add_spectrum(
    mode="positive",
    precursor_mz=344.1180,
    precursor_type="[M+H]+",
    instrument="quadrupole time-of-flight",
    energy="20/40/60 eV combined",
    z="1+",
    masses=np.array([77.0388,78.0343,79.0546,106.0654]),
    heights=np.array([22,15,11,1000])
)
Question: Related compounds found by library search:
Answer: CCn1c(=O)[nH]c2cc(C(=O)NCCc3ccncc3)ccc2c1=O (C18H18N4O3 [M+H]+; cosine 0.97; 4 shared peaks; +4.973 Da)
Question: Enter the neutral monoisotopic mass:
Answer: 343.1103
Question: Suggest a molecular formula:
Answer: C16H17N5O2S
Question: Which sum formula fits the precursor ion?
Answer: C16H18N5O2S+
Question: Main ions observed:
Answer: 106.0654 C7H8N+
Question: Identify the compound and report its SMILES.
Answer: n1nnc(SCCc2ccncc2)n1-c1cc(OC)ccc1OC
